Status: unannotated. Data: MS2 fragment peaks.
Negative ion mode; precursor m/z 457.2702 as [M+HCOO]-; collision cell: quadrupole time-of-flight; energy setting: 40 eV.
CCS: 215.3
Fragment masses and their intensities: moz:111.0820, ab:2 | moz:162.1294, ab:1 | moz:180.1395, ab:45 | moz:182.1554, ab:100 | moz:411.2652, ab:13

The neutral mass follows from [M+HCOO]- as 457.2702 - 44.9982 = 412.2720 Da.
Mass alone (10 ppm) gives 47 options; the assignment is C25H36N2O3, error -1.4 ppm, RDBE 9.
Can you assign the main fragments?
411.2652 C25H35N2O3-, loss of formic acid from the adduct (CH2O2)
182.1554 C11H20NO-, loss of C15H17NO4
180.1395 C11H18NO-, loss of C15H19NO4
Portions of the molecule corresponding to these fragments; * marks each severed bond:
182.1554 *N1CCCC1C1CC(C)CCC1O
180.1395 *N1CCCC1C1CC(C)CCC1O
Result: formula C25H36N2O3, SMILES CC1CCC(O)C(C2CCCN2C(=O)C(=O)NC2CCCC(c3ccccc3)C2)C1
